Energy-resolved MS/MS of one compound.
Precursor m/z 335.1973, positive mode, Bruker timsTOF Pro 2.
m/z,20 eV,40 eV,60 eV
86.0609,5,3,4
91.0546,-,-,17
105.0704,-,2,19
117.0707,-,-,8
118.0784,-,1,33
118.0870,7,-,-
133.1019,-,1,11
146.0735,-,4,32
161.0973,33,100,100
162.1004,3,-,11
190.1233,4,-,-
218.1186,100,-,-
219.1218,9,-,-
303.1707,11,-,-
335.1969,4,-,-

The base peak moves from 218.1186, C13H16NO2+, at the lowest energy to 161.0973, C11H13O+, at the highest.
{"adduct": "[M+H]+", "fragments": "303.1707 C17H23N2O3+, 218.1186 C13H16NO2+, 161.0973 C11H13O+, 146.0735 C10H10O+, 133.1019 C10H13+, 118.0784 C9H10+", "formula": "C18H26N2O4", "smiles": "COC1CN(C(=O)CNC(=O)c2ccc(C(C)(C)C)cc2)CCO1"}
